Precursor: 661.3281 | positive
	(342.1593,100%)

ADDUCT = [2M+Na]+
FORMULA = C17H22FN3O2
FRAGMENTS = 342.1593 C17H22FN3NaO2+
INSTRUMENT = Bruker timsTOF Pro 2
COLLISION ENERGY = 40 eV
CCS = 235.5
